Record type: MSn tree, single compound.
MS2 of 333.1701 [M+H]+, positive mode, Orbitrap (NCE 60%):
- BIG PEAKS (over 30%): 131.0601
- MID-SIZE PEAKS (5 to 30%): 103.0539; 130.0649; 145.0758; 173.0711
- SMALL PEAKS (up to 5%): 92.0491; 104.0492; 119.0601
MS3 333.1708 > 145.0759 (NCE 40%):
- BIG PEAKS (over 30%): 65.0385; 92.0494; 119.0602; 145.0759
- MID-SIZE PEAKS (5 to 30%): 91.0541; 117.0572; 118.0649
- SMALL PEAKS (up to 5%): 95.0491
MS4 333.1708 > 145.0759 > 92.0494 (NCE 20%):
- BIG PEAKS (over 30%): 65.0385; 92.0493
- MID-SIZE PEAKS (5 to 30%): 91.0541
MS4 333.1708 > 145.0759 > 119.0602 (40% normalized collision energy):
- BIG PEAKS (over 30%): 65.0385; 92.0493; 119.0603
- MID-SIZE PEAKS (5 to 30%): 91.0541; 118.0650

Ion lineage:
C20H21N4O+ -(C11H12N2O)-> C9H9N2+ -(C3H3N)-> C6H6N+
C20H21N4O+ -(C11H12N2O)-> C9H9N2+ -(C2H2)-> C7H7N2+
Neutral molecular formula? C20H20N4O
Propose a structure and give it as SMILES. CC(c1cccc(C#N)c1)N(C)C(=O)CCc1[nH]nc2ccccc12
